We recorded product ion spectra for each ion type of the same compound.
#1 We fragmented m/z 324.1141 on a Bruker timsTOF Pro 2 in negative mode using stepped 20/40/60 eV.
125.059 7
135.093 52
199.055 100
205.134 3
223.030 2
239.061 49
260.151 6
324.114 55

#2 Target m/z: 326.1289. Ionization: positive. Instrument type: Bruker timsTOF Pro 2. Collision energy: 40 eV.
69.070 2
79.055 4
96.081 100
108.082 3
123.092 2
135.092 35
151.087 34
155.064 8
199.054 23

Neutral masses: 325.1214 from 324.1141 as [M-H]-, 325.1216 from 326.1289 as [M+H]+.
1. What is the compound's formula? C13H19N5O3S
2. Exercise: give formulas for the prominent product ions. from the [M+H]+ precursor, 199.054 C8H11N2O2S+, 155.064 C7H11N2S+, 135.092 C8H11N2+
3. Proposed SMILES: CC(C)c1nc(NS(=O)(=O)c2cn3c(n2)CCCC3C)no1
